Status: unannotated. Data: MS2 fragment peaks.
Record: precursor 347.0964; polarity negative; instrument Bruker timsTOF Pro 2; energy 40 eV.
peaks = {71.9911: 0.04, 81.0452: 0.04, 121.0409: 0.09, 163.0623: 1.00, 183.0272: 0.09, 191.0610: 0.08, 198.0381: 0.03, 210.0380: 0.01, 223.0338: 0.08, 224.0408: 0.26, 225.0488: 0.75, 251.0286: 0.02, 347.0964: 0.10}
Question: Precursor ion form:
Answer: [M-H]-
Question: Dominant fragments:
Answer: 225.0488 C13H9N2S-; 224.0408 C13H8N2S-; 121.0409 C6H5N2O-
Question: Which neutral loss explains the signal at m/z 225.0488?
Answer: C6H6N2O
Question: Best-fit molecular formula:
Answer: C19H16N4OS
Question: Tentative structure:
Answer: Cc1cnn(CC(=O)Nc2nc(-c3ccc4ccccc4c3)cs2)c1
